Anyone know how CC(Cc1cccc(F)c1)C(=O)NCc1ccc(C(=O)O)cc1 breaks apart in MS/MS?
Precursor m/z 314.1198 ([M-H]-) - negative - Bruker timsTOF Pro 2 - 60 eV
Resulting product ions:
Tall: 75.0244 [C6H3-] 95.0306 [C6H4F-] 109.0460 [C7H6F-] 115.0551 [C9H7-] 135.0609 [C9H8F-] 143.0504 [C10H7O-] 148.0328 [C9H5FO-] 163.0570 [C10H8FO-] 180.0826 [C10H11FNO-]
Medium: 77.0403 84.0455 [C4H6NO-] 142.0675
Ion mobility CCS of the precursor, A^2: 179.7
